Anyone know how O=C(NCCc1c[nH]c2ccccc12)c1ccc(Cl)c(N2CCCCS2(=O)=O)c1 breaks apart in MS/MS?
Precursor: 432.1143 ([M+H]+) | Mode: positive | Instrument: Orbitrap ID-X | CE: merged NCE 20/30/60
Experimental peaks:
Peak: 117.069, Intensity: 6
Peak: 143.073, Intensity: 4 (C10H9N+)
Peak: 144.080, Intensity: 100 (C10H10N+)
Peak: 180.057, Intensity: 3 (C10H11ClN+)
Peak: 272.014, Intensity: 13 (C11H11ClNO3S+)
Peak: 432.115, Intensity: 5 (C21H23ClN3O3S+)
